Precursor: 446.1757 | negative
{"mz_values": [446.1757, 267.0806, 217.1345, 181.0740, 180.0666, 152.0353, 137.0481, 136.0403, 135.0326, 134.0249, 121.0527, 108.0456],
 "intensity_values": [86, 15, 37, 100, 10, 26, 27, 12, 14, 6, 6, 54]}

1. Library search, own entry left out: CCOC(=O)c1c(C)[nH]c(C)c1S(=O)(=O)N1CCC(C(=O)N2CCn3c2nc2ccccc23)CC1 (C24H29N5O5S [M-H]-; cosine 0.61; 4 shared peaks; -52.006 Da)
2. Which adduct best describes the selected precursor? [M-H]-
3. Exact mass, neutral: 447.1828
4. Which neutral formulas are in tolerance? C22H29N3O5S (+0.4 ppm), C13H29ClF2N9O2P (-1.9 ppm), C18H33F3NO4PS (+2.2 ppm); 82 CHNOPSFCl formulas within 5 ppm
5. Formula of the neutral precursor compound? C22H29N3O5S
6. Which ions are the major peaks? 217.1345 C13H17N2O-, 137.0481 C7H7NO2-, 108.0456 C6H6NO-
7. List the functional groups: ester, amide, sulfonamide, benzene ring, piperidine
8. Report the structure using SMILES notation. CCOC(=O)c1c(C)[nH]c(C)c1S(=O)(=O)N1CCC(C(=O)NCc2ccccc2)CC1
9. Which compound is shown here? ETHYL 4-{[4-(BENZYLCARBAMOYL)PIPERIDIN-1-YL]SULFONYL}-2,5-DIMETHYL-1H-PYRROLE-3-CARBOXYLATE
10. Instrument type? Orbitrap ID-X, MSn scans merged into one pseudo-MS2
11. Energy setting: stepped or merged NCE 20/40/60
